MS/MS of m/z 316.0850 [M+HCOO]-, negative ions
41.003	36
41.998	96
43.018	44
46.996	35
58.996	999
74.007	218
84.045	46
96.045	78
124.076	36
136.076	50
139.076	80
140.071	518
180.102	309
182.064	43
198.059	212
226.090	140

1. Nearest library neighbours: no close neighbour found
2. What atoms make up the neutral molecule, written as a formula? C12H17NO4S
3. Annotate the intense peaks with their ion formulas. 226.090 C11H16NO2S-, 198.059 C9H12NO2S-, 180.102 C10H14NO2-, 140.071 C7H10NO2-, 139.076 C8H11O2-, 74.007 C2H4NS-, 58.996 C2H3S-, 41.998 CNO-
4. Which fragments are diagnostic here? 41.998 = cyanate
5. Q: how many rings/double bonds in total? 5
6. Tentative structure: O=C(O)C1CC(NC(=O)C2CC3CCC2O3)CS1
7. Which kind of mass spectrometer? Orbitrap ID-X
8. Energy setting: NCE 60
